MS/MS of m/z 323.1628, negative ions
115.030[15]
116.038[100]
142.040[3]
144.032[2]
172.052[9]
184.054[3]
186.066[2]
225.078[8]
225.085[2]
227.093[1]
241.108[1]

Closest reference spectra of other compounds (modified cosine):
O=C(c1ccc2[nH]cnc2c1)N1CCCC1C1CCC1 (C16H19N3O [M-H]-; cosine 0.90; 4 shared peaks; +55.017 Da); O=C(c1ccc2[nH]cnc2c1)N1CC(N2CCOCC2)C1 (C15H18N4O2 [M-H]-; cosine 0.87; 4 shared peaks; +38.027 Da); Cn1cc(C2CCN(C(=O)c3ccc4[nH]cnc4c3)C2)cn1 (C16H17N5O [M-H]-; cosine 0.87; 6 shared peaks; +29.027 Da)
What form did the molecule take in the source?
[M-H]-
What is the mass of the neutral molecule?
324.1699
Provide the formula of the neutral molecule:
C17H20N6O
2D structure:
CN1CCN(C(=O)c2ccc3[nH]cnc3c2)CC1c1nccn1C
Instrument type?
Bruker timsTOF Pro 2
Which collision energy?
60 eV
Collision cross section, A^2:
176.0
